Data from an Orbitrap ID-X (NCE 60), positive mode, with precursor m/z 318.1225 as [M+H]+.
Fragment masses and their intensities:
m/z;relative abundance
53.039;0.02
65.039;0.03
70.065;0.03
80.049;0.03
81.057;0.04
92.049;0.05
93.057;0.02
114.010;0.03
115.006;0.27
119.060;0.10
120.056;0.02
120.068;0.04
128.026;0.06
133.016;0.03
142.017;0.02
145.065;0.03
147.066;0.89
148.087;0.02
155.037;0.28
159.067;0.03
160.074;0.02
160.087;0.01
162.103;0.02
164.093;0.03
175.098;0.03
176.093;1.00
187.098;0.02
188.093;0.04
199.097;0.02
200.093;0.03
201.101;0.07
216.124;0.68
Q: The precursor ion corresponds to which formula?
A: C14H17ClN7+
Q: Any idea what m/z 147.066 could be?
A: C7H7N4+
Q: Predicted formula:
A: C14H16ClN7
Q: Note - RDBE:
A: 10
Q: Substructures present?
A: aniline nitrogen, pyrazole, pyrimidine, aryl chloride
Q: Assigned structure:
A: Cc1nc(N2CC(Cn3cc(Cl)cn3)C2)c2cnn(C)c2n1
